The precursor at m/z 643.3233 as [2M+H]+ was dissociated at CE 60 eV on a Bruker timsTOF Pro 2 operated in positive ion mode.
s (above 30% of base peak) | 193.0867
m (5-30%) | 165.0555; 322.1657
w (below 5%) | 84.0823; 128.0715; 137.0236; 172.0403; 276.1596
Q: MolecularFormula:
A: C17H23NO5
Q: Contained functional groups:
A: carboxylic acid, amide, benzene ring, pyrrolidine
Q: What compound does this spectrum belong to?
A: 1-(3,4-diethoxybenzoyl)-3-methylpyrrolidine-3-carboxylic acid
Q: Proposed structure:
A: CCOc1ccc(C(=O)N2CCC(C)(C(=O)O)C2)cc1OCC
